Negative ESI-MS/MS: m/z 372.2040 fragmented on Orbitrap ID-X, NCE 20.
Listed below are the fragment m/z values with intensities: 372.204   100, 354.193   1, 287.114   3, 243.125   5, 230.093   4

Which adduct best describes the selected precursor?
[M-H]-
Identify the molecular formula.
C19H27N5O3
Determine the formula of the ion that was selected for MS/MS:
C19H26N5O3-
Candidate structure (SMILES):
c12[nH]c(=O)c(CCC(=O)NCC(=O)N3CCCCC3)c(C)c1c(C)nn2C
